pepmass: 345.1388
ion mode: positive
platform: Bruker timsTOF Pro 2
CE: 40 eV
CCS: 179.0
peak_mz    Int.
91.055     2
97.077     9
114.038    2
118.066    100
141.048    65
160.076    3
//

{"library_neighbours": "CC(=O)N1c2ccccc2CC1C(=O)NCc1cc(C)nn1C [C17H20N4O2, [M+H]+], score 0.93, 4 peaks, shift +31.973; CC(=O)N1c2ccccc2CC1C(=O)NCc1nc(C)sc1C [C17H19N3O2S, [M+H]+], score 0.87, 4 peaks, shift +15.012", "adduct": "[M+H]+", "formula": "C17H20N4O2S", "smiles": "C(NC(=O)C1Cc2ccccc2N1C(C)=O)c1csc(N(C)C)n1", "name": "(2S)-1-acetyl-N-{[2-(dimethylamino)-1,3-thiazol-4-yl]methyl}-2,3-dihydro-1H-indole-2-carboxamide"}
